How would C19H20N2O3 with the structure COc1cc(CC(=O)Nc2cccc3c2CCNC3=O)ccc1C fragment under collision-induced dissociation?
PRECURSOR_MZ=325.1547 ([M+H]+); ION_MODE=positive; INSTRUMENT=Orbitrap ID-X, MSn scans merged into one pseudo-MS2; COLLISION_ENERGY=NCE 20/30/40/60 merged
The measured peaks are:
51.023/8, 77.038/10, 79.054/12, 91.054/51, 92.062/10, 95.049/33
103.054/20, 105.070/17, 117.057/8, 118.065/65, 120.057/11, 120.081/69
135.080/100, 146.060/46, 163.087/89, 325.155/82
